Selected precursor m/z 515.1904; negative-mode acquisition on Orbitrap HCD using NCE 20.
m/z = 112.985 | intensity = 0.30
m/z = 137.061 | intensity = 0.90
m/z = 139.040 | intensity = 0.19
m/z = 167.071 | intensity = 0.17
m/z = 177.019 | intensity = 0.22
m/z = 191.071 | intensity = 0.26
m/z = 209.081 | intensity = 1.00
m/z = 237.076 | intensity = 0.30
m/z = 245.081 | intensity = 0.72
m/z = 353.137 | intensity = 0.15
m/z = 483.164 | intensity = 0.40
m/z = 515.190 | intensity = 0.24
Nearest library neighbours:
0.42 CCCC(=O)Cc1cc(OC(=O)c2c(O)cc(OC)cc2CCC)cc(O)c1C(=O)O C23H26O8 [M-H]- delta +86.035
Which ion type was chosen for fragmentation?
[M-H]-
Which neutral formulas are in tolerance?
C24H32N6O3S2 (-0.1 ppm), C30H30FN2O3P (-0.3 ppm), C20H34F6O6S (-0.7 ppm), C25H25FN10S (+1.6 ppm), C27H32O10 (-3.6 ppm); 200 CHNOPSFCl formulas within 5 ppm
Deduce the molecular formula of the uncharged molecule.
C27H32O10
Assign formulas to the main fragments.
245.081 C14H13O4-; 209.081 C11H13O4-; 137.061 C8H9O2-
Structural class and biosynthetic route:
Terpenoids > Triterpenoids
Which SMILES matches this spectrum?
COC(=O)C(O)C1C2(C)CC3(O)C(C(=O)C2O)C24OC25CC(=O)OC(c2ccoc2)C5(C)CCC4C13C
Reported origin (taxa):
Khaya senegalensis, Khaya ivorensis, Khaya grandifoliola
